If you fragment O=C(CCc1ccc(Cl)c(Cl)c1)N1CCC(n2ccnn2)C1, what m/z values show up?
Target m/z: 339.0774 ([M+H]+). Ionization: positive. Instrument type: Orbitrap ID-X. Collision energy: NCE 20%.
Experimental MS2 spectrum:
70.065:999[C4H8N+] 94.064:46[C6H8N+] 111.091:89 139.097:102[C6H11N4+] 172.991:43[C8H7Cl2+] 270.045:116 339.077:657[C15H17Cl2N4O+]
